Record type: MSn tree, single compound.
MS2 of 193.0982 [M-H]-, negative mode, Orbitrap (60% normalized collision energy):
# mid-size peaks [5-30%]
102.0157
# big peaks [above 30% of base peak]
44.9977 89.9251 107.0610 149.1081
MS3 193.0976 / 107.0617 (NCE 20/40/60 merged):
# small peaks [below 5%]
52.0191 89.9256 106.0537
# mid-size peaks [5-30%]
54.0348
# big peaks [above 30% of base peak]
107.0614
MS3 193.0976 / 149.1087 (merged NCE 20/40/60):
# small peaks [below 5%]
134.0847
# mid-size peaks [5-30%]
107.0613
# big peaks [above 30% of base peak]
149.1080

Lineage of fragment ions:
C10H13N2O2-, minus C4H6O2 gives C6H7N2-
C10H13N2O2-, minus CO2 gives C9H13N2-
Elemental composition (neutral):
C10H14N2O2
Putative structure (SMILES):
Cc1cn2c(n1)C(C)CC(C(=O)O)C2
